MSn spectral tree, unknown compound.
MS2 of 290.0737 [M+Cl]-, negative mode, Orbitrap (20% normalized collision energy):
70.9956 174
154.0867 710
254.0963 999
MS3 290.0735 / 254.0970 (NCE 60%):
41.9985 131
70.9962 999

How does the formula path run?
C11H17ClN3O2S-, minus ClH gives C11H16N3O2S-
FORMULA: C11H17N3O2S
SMILES: Cc1nnsc1C(=O)NCC1(O)CCCCC1
